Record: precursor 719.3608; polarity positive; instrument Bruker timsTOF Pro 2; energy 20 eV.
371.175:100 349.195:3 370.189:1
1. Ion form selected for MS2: [2M+Na]+
2. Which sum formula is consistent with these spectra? C19H25FN2O3
